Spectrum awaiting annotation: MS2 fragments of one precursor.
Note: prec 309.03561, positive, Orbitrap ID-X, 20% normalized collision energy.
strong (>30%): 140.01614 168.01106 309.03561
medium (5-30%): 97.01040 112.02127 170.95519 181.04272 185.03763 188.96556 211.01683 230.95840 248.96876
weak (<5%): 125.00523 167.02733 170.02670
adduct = [M+H]+
neutral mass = 308.0289
precursor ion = C13H13N2O3S2+
formula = C13H12N2O3S2
smiles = CC(=NNC(=O)Cc1cccs1)c1ccc(C(=O)O)s1
